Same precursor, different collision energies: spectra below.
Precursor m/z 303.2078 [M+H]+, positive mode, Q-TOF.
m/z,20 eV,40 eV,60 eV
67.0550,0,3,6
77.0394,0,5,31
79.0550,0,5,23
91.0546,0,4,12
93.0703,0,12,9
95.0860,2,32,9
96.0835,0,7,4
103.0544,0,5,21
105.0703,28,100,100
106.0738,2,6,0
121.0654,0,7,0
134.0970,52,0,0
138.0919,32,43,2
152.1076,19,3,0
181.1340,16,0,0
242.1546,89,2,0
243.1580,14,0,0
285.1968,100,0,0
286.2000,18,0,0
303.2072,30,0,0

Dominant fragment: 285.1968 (C18H25N2O+) at low energy, 105.0703 (C8H9+) at high energy.
{"fragments": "285.1968 C18H25N2O+; 242.1546 C16H20NO+; 181.1340 C10H17N2O+; 152.1076 C9H14NO+; 138.0919 C8H12NO+; 134.0970 C9H12N+; 105.0703 C8H9+; 103.0544 C8H7+", "formula": "C18H26N2O2", "smiles": "CC(NC(=O)C1(C2(O)CCN(C)CC2)CC1)c1ccccc1"}
